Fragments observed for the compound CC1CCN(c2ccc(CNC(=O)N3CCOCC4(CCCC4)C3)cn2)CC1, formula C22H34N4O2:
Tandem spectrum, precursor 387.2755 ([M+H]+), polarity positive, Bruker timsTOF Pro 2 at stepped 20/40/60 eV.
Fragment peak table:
s >30%: 232.1453 [C13H18N3O+],387.2770 [C22H35N4O2+] | m 5-30%: 162.0668 [C8H8N3O+],189.1393 [C12H17N2+],230.1295 [C13H16N3O+] | w <5%: 177.1394 [C11H17N2+],188.0826 [C10H10N3O+]
CCS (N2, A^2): 202.0
